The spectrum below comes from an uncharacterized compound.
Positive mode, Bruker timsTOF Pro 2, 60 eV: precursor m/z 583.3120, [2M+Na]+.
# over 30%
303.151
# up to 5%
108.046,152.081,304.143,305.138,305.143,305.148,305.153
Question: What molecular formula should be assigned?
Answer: C15H24N2OS
Question: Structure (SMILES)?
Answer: Cc1nc(CNC(=O)CCCC2CCCCC2)cs1
